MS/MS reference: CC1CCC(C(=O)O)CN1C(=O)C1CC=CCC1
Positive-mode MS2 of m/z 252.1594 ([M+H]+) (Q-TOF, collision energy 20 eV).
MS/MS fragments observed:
mz = [81.0702, 98.0966, 109.0653, 126.0917, 144.1023, 170.0817, 252.1600];
intensity = [23, 5, 5, 12, 96, 6, 100];
